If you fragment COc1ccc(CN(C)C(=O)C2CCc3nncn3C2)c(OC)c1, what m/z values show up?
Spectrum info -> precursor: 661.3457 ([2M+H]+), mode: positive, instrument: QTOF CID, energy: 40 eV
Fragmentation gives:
mass/charge,height,ion
121.066,0.04,C8H9O+
151.076,0.18,C9H11O2+
331.177,1.00,C17H23N4O3+
Collision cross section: 252.5
